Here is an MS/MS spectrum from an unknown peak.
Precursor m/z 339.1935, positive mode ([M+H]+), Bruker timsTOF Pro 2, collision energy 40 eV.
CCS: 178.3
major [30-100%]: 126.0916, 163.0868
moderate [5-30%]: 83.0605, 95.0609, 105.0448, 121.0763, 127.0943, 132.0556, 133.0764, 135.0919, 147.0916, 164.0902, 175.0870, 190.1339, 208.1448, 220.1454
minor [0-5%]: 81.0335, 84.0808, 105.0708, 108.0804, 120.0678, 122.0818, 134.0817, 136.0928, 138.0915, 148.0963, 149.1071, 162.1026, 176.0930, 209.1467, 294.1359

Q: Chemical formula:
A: C18H22N6O
Q: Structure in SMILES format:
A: CCN1C(=O)CCC(CNc2cccnc2C#N)C1c1nccn1C
Q: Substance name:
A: 3-({[(2S,3R)-1-ethyl-2-(1-methyl-1H-imidazol-2-yl)-6-oxopiperidin-3-yl]methyl}amino)pyridine-2-carbonitrile
